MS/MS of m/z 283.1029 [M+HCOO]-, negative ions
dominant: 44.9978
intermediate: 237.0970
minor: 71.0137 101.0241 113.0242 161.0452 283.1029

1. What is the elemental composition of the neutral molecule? C9H18O7
2. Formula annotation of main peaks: 237.0970 C9H17O7-; 161.0452 C6H9O5-; 44.9978 CHO2-
3. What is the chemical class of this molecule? Organic oxygen compounds / Organooxygen compounds
4. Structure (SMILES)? CC(O)COC1OC(CO)C(O)C(O)C1O
5. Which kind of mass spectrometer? Orbitrap ID-X
6. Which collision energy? 20% (normalized)
